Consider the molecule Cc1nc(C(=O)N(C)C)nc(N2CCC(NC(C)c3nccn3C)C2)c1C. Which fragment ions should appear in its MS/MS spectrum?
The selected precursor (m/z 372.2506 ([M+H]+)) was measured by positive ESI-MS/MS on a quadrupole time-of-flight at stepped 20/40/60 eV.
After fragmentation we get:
290.198, 100 C15H24N5O+
264.182, 53 C13H22N5O+
109.077, 47 C6H9N2+
189.114, 38 C10H13N4+
372.251, 30 C19H30N7O+
163.099, 14 C8H11N4+
247.156, 10 C13H19N4O+
219.124, 7 C11H15N4O+
174.103, 7 C10H12N3+
191.130, 6 C10H15N4+
83.060, 5 C4H7N2+
217.145, 4 C12H17N4+
162.103, 4 C9H12N3+
146.072, 3 C8H8N3+
136.088, 3 C7H10N3+
195.125, 3 C9H15N4O+
147.092, 3 C9H11N2+
174.067, 2 C9H8N3O+
157.077, 2 C10H9N2+
81.045, 2 C4H5N2+
